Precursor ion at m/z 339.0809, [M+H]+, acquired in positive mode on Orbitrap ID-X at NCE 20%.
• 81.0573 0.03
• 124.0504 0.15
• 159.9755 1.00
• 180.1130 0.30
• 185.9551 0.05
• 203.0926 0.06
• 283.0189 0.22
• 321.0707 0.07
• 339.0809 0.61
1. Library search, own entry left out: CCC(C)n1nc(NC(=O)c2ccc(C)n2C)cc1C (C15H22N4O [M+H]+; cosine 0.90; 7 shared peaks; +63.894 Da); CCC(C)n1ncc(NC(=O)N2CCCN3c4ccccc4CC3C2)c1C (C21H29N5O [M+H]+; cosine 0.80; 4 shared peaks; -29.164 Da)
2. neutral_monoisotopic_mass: 338.0742
3. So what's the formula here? C14H19BrN4O
4. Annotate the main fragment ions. 321.0707 C14H18BrN4+; 283.0189 C10H12BrN4O+; 203.0926 C10H11N4O+; 185.9551 C6H5BrNO+; 180.1130 C9H14N3O+; 159.9755 C5H7BrN+; 124.0504 C5H6N3O+
5. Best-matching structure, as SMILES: CCC(C)n1nc(NC(=O)c2cc(Br)cn2C)cc1C
